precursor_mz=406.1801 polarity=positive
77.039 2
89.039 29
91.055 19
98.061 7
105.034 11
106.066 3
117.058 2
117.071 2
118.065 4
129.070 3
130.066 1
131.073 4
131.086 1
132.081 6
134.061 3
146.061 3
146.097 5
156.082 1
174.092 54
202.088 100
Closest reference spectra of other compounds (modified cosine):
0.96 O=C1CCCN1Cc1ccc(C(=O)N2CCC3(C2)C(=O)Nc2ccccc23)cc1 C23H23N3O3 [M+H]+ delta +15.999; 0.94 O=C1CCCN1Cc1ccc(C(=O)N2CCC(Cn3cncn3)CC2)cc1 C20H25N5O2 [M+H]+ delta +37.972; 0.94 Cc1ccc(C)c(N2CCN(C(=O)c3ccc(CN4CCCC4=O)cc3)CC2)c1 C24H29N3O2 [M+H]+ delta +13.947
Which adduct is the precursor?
[M+H]+
exact_mass_neutral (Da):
405.1722
Possible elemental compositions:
C20H27N3O4S (+1.5 ppm), C23H26F3NS (-2.4 ppm), C13H21F6N7O (+4.1 ppm); 113 CHNOPSFCl formulas within 10 ppm
What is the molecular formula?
C20H27N3O4S
SMILES:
O=C1CCCN1Cc1ccc(C(=O)N2CCCC(N3CCCS3(=O)=O)C2)cc1
MS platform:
Bruker timsTOF Pro 2
Collision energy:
60 eV
Collision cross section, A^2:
188.1
